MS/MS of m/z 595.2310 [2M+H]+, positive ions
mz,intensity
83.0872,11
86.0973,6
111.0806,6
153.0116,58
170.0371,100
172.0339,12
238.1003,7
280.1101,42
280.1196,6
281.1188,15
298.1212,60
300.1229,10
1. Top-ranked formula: C15H20ClNO3
2. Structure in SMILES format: C(C)(C)C(C)(CC(=O)O)NC(=O)c1cccc(C)c1Cl
3. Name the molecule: 3-[(2-chloro-3-methylphenyl)formamido]-3,4-dimethylpentanoic acid
4. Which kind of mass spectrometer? Bruker timsTOF Pro 2
5. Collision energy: 40 eV
6. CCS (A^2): 230.5
